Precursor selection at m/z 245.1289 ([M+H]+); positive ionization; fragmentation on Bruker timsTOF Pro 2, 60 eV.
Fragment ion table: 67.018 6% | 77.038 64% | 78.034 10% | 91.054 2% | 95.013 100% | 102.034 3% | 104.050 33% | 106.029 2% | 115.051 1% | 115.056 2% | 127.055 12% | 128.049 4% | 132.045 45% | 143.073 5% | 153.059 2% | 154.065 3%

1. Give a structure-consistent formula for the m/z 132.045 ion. C8H6NO+
2. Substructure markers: 77.038 = phenyl
3. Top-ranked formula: C14H16N2O2
4. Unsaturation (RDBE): 8
5. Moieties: amide, tertiary amine, benzene ring, furan
6. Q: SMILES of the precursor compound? CN(C)Cc1ccccc1NC(=O)c1ccoc1
7. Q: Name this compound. N-{2-[(dimethylamino)methyl]phenyl}furan-3-carboxamide
